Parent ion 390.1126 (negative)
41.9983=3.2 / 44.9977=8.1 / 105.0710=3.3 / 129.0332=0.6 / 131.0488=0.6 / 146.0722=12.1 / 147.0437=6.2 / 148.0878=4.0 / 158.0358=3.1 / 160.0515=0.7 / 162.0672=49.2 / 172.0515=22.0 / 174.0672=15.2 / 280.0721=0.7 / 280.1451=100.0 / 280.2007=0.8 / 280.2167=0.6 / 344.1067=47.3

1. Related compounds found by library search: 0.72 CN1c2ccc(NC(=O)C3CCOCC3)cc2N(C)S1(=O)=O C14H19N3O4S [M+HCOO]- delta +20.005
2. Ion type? [M+HCOO]-
3. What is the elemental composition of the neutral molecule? C17H19N3O3S
4. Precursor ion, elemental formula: C18H20N3O5S-
5. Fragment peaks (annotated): 344.1067 C17H18N3O3S-; 280.1451 C17H18N3O-; 174.0672 C9H8N3O-; 148.0878 C8H10N3-; 146.0722 C8H8N3-
6. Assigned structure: CC(C(=O)Nc1ccc2c(c1)N(C)S(=O)(=O)N2C)c1ccccc1
7. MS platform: Orbitrap ID-X, MSn scans merged into one pseudo-MS2
8. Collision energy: stepped or merged NCE 15/20/40/60
